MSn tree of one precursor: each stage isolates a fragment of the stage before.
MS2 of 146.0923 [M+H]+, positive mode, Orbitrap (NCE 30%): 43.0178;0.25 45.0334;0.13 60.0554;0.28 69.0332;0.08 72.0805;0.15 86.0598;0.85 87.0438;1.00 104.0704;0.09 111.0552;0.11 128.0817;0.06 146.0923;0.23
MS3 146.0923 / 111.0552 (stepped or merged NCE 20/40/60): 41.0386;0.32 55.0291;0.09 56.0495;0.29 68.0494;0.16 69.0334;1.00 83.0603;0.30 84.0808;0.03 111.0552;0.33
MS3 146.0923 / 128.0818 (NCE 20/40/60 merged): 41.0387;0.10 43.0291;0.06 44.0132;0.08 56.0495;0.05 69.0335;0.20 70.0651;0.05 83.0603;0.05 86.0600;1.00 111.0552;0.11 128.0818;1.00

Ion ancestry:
C5H12N3O2+, minus H5NO gives C5H7N2O+
C5H12N3O2+, minus H2O gives C5H10N3O+
- Give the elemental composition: C5H11N3O2
- Structure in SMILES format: NC(N)=NCCCC(=O)O
- Identity: 4-Guanidinobutyric acid
- Organisms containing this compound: Arctium lappa
